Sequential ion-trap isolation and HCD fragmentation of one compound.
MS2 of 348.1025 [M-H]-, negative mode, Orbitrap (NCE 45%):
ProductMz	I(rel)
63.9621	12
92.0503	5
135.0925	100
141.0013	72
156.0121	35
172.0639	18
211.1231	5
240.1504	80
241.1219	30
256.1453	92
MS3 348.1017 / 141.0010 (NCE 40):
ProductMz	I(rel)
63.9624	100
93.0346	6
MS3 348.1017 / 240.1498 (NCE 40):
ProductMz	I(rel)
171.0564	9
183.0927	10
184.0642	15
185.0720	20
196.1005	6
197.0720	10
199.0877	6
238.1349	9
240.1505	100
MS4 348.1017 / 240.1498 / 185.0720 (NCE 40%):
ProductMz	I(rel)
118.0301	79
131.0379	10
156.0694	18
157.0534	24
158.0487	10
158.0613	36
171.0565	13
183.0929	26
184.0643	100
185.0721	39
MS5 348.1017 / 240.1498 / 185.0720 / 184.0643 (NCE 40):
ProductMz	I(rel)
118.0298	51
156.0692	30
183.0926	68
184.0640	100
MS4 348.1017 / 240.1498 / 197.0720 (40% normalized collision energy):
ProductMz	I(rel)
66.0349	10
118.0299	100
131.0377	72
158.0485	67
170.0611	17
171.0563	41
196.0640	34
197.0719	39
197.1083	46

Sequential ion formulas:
C16H18N3O4S-, minus C10H13N3O2 gives C6H5O2S-
Which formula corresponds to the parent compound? C16H19N3O4S
Best-matching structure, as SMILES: Cc1[nH]c(C2CCN(S(=O)(=O)c3ccccc3)CC2)nc1C(=O)O
